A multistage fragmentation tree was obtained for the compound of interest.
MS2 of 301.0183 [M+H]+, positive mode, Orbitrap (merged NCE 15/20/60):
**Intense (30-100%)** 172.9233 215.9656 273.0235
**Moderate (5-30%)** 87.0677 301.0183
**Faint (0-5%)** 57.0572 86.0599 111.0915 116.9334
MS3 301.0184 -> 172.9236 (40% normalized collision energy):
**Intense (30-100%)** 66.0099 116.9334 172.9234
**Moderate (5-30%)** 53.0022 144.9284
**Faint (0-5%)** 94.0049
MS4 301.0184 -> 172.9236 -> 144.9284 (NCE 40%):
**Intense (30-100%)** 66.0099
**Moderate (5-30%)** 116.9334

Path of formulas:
C11H14BrN2O3+ -(C6H12N2O)-> C5H2BrO2+ -(CO)-> C4H2BrO+
1. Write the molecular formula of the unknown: C11H13BrN2O3
2. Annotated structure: CCC1C(=O)NCCN1C(=O)c1ccc(Br)o1
